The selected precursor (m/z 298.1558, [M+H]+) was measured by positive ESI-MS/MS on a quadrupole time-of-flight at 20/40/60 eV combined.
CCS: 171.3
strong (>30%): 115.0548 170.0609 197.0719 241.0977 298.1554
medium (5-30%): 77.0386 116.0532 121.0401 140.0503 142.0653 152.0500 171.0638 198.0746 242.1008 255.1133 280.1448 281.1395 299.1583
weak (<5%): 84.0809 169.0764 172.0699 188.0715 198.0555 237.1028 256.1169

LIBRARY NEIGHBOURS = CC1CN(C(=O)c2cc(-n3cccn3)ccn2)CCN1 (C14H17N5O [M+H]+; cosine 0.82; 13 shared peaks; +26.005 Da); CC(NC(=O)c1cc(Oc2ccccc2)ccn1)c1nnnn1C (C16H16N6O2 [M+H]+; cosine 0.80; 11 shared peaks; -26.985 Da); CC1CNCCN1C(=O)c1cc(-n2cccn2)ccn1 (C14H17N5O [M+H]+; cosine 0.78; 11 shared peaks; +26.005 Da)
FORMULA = C17H19N3O2
FRAGMENTS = 241.0977 C14H13N2O2+, 197.0719 C12H9N2O+, 170.0609 C11H8NO+
SMILES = CC1CN(C(=O)c2cc(Oc3ccccc3)ccn2)CCN1
NAME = 3-methyl-1-(4-phenoxypyridine-2-carbonyl)piperazine
